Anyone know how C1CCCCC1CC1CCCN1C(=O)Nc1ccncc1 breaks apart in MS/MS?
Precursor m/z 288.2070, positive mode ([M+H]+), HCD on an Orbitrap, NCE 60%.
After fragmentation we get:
{121.0392, 999}
{70.0648, 373}
{95.0851, 309}
{98.0597, 218}
{67.0539, 145}
{81.0695, 136}
{55.0540, 90}
{109.1008, 71}
{69.0695, 66}
{83.0852, 55}
{96.0440, 35}
{112.0753, 33}
{100.0753, 32}
{93.0695, 29}
{168.1745, 27}
{79.0539, 22}
{84.0804, 21}
